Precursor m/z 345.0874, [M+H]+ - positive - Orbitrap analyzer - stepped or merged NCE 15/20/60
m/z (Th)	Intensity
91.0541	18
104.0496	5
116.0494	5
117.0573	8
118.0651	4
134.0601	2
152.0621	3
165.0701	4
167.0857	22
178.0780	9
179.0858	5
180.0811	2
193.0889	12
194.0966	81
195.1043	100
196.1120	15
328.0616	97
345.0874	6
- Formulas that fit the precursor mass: C15H15F3N2O2S (-1.5 ppm), C8H12F4N8OS (+3.0 ppm), C18H17O5P (-3.6 ppm), C11H18ClFN2O7 (+4.3 ppm); 56 CHNOPSFCl formulas within 5 ppm
- Molecular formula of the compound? C15H15F3N2O2S
- Groups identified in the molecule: primary amine; sulfonamide; benzene ring; trifluoromethyl
- What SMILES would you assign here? NC(c1ccccc1)C(NS(=O)(=O)C(F)(F)F)c1ccccc1
